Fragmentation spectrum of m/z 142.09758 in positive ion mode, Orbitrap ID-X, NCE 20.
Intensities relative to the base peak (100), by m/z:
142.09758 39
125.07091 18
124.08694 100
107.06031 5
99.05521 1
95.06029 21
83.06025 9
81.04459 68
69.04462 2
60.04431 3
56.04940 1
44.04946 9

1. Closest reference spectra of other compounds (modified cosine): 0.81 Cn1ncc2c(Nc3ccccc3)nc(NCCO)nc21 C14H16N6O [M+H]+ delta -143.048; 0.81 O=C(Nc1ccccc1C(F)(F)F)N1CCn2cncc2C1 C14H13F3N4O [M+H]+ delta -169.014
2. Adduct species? [M+H]+
3. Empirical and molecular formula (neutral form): C6H11N3O
4. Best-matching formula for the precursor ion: C6H12N3O+
5. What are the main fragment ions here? 125.07091 C6H9N2O+; 124.08694 C6H10N3+; 95.06029 C5H7N2+; 83.06025 C4H7N2+; 81.04459 C4H5N2+
6. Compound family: Amines
7. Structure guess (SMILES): NC(CO)Cc1cnc[nH]1
8. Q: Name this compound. L-histidinol
